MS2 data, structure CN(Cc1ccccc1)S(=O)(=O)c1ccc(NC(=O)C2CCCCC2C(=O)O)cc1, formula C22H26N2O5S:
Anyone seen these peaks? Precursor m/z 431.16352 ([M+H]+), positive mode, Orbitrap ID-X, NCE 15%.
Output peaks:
(91.05394, 100) <C7H7+>; (183.10420, 15); (184.11186, 9) <C13H14N+>; (246.05821, 25) <C13H12NO2S+>; (277.10053, 52) <C14H17N2O2S+>; (323.10565, 10) <C15H19N2O4S+>; (338.17477, 13); (413.15240, 52) <C22H25N2O4S+>.
